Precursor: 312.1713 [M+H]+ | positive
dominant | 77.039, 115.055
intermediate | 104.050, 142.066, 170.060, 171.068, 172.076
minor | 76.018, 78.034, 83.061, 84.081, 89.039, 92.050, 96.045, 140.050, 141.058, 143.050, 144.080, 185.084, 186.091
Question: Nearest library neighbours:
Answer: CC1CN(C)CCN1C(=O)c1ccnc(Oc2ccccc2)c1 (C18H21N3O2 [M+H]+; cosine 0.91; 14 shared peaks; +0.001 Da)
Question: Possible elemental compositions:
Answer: C12H27Cl2N5 (-1.1 ppm), C18H21N3O2 (+2.1 ppm), C13H22ClN7 (+4.8 ppm), C10H26ClN7S (-6.0 ppm); 26 CHNOPSFCl formulas within 10 ppm
Question: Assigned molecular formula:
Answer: C18H21N3O2
Question: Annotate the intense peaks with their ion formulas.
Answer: 172.076 C11H10NO+, 142.066 C10H8N+, 77.039 C6H5+
Question: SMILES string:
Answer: CCN1CCN(C(=O)c2ccnc(Oc3ccccc3)c2)CC1
Question: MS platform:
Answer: Bruker timsTOF Pro 2
Question: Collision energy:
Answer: 60 eV
Question: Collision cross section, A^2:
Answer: 188.2
